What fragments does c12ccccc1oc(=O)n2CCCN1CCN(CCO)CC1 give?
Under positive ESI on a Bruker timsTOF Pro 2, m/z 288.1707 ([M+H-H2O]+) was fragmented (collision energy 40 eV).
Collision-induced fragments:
S [> 30 %]	96.082
M [5–30 %]	79.055,80.050,81.058,94.066,138.092
W [≤ 5 %]	68.050,77.039,84.045
CCS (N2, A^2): 179.4
